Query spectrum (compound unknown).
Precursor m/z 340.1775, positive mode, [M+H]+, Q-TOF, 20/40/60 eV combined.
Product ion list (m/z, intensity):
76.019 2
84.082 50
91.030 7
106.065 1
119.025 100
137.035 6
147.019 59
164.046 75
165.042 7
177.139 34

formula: C18H21N5O2
smiles: NC(=O)c1ccc(NC(=O)N2CCCC(Nc3ccccc3)C2)cn1
